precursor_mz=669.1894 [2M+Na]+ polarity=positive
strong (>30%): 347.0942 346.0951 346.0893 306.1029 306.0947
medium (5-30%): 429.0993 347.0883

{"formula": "C16H18FNO3S", "instrument": "Bruker timsTOF Pro 2", "collision_energy": "20 eV", "ccs": "233.0"}
